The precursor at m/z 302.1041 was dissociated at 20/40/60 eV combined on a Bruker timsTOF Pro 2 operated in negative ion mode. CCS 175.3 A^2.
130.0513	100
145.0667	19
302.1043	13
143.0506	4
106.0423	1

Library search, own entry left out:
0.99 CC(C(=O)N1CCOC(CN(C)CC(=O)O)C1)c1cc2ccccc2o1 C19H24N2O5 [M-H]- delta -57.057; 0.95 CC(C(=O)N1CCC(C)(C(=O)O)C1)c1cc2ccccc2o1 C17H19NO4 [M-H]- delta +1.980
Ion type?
[M-H]-
Formula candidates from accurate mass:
C10H23Cl2N3O3 (-0.9 ppm), C12H13F4N5 (+2.2 ppm), C16H17NO5 (+2.3 ppm), C16H18ClN3O (-8.1 ppm), C13H21NO5S (-8.8 ppm); 36 CHNOPSFCl formulas within 10 ppm
Molecular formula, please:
C16H17NO5
Q: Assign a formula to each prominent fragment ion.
145.0667 C10H9O-, 143.0506 C10H7O-, 130.0513 C5H8NO3-
Resolved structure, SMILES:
o1c(C(C)C(=O)N2CCOC(C(=O)O)C2)cc2ccccc12
